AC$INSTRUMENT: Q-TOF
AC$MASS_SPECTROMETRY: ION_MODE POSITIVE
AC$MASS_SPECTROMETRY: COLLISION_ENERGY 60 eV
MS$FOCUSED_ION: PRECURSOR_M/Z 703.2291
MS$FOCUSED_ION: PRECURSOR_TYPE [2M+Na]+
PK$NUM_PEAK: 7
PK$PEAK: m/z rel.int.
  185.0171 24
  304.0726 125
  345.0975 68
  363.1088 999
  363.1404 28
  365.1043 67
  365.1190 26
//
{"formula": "C16H21ClN2O4", "smiles": "OC1(CC(N)=O)CCCN(Cc2cc3c(cc2Cl)OCCO3)C1", "name": "2-{1-[(7-chloro-2,3-dihydro-1,4-benzodioxin-6-yl)methyl]-3-hydroxypiperidin-3-yl}acetamide"}
